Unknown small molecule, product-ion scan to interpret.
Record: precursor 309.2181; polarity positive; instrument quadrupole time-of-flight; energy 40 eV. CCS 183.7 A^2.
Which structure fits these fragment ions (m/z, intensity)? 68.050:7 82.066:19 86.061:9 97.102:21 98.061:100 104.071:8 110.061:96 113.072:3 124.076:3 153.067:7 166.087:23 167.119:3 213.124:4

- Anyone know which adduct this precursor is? [M+H]+
- Which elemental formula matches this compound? C17H28N2O3
- Annotated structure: CCC(OC1CCCC(C)C1)C(=O)NCc1c(C)noc1C
